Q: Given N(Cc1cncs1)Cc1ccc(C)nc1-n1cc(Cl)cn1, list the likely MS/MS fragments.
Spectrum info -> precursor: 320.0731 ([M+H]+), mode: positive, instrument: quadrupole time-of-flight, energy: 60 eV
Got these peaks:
{"mz": [89.0391, 116.0504, 132.0691, 143.0614, 144.0687, 145.0769, 170.0721, 179.0379], "relInt": [0.16, 0.53, 0.14, 0.50, 0.24, 0.18, 1.00, 0.22], "annotation": ["C7H5+", "C8H6N+", "C8H8N2+", "", "", "", "C10H8N3+", ""]}
CCS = 174.6
